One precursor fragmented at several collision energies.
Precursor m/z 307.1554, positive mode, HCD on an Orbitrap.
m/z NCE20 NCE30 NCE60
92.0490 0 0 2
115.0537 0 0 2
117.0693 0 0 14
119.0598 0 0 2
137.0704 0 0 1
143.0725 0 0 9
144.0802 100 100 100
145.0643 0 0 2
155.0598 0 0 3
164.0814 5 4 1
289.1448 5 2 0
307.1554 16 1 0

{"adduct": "[M+H]+", "formula": "C18H18N4O", "smiles": "O=C(NCCc1c[nH]c2ccccc12)c1cc(C2CC2)ncn1"}
